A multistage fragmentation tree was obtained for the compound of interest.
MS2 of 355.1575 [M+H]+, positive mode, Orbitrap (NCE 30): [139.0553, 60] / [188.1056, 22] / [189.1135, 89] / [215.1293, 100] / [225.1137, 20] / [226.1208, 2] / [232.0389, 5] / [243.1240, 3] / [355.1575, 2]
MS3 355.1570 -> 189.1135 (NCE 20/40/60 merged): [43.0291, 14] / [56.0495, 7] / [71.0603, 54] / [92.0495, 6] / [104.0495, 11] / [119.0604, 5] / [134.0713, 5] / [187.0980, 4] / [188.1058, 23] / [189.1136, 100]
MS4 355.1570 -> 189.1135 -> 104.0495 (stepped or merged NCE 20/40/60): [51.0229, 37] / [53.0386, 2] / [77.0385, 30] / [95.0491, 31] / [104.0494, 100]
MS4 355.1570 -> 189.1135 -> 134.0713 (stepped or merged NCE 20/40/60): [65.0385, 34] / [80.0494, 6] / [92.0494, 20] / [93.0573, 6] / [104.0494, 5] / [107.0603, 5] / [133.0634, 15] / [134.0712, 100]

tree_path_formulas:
C19H20FN4O2+ -(C9H7FO2)-> C10H13N4+ -(C3H7N3)-> C7H6N+
C19H20FN4O2+ -(C9H7FO2)-> C10H13N4+ -(C3H5N)-> C7H8N3+
Formula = C19H19FN4O2
Smiles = CCc1nc(-c2ccccc2NC(=O)C(C)Oc2ccccc2F)n[nH]1
